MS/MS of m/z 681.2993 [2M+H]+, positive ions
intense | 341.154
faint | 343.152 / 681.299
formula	C16H24N2O4S
precursor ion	C32H49N4O8S2+
rdbe	6
instrument	Bruker timsTOF Pro 2
collision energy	20 eV
ccs	253.1
